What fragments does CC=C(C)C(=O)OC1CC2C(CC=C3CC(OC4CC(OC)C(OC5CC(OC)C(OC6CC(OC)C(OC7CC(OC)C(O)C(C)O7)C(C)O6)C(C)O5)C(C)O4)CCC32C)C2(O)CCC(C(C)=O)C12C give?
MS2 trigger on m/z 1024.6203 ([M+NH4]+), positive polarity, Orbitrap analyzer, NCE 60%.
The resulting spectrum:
59.0489,56 67.0540,206 69.0332,426 69.0696,95 79.0539,252 85.0645,68 87.0439,52 95.0488,639 97.0645,1000 111.0437,42 113.0594,252 157.1009,61.
